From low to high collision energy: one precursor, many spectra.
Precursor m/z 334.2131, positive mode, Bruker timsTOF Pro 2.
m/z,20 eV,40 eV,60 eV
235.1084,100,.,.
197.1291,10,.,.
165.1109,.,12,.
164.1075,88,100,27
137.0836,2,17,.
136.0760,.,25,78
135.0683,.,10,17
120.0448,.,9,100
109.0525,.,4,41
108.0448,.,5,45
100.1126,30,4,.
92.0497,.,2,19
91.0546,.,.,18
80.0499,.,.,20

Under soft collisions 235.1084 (C12H15N2O3+) leads; under hard collisions 120.0448 (C7H6NO+) leads.
Adduct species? [M+H]+. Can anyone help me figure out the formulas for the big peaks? 235.1084 C12H15N2O3+; 164.1075 C10H14NO+; 137.0836 C8H11NO+; 136.0760 C8H10NO+; 135.0683 C8H9NO+; 120.0448 C7H6NO+; 109.0525 C6H7NO+; 108.0448 C6H6NO+. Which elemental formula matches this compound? C18H27N3O3. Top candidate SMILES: CCOc1ccccc1NC(C)C(=O)NC(=O)NC1CCCCC1.
